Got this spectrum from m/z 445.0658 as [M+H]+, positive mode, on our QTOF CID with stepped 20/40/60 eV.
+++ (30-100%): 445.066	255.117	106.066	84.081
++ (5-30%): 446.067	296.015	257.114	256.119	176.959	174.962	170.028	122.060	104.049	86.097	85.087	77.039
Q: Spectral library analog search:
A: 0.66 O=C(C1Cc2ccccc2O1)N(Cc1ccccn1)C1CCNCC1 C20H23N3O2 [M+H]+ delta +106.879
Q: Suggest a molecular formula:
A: C18H21ClN2O5S2
Q: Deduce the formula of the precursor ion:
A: C18H22ClN2O5S2+
Q: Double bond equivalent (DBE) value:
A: 9
Q: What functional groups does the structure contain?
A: phenol, aniline nitrogen, sulfonamide, benzene ring, piperidine, aryl chloride
Q: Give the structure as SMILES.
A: Cc1ccc(S(=O)(=O)N2CCCCC2)cc1NS(=O)(=O)c1cccc(Cl)c1O
